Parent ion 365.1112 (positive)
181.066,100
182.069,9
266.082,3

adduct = [M+H]+
candidate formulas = C13H27ClFO4PS (-0.3 ppm), C18H15F3N2O3 (+1.2 ppm), C12H17FN4O8 (+2.4 ppm), C13H24ClF3N2S2 (+4.9 ppm), C12H17F5N2O5 (-5.1 ppm); 132 CHNOPSFCl formulas within 10 ppm
formula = C18H15F3N2O3
smiles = O=C(CNC(=O)C1c2ccccc2Oc2ccccc21)NCC(F)(F)F
name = N-(2,2,2-trifluoroethyl)-2-[(9H-xanthen-9-yl)formamido]acetamide
instrument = Bruker timsTOF Pro 2
collision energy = 20/40/60 eV combined
ccs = 180.3
